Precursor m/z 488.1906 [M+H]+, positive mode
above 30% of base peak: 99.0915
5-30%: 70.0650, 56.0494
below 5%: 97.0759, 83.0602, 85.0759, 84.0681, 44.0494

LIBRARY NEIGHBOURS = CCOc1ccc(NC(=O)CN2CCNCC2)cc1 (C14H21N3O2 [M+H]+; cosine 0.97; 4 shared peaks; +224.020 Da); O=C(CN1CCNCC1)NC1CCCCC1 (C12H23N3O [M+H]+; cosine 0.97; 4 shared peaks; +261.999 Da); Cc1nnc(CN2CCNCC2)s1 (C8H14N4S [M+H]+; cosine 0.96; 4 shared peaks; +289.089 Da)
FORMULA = C24H24F3N5O3
PRECURSOR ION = C24H25F3N5O3+
FRAGMENTS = 99.0915 C5H11N2+, 70.0650 C4H8N+, 56.0494 C3H6N+
SMILES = Cc1cc(-c2nc(CN3CCNCC3)no2)cc2c1C(=O)N(Cc1ccc(OC(F)(F)F)cc1)C2
INSTRUMENT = Orbitrap ID-X
COLLISION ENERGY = 30% (normalized)
